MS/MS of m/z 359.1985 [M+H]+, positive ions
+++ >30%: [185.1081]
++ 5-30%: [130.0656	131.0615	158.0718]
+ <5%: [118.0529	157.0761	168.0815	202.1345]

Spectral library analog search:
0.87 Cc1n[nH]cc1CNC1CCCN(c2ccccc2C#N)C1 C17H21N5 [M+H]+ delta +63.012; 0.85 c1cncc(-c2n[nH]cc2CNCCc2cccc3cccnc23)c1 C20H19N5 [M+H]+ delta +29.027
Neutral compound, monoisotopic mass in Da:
358.1906
Candidate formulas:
C11H31N6O3PS (-1.0 ppm), C21H22N6 (+1.8 ppm), C16H32ClFO5 (-2.8 ppm); 53 CHNOPSFCl formulas within 10 ppm
What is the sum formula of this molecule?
C21H22N6
Suggested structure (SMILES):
N#Cc1ccccc1N1CCCC(NCc2c[nH]nc2-c2cccnc2)C1
Which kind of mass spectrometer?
Bruker timsTOF Pro 2
CE:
40 eV
CCS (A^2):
183.9
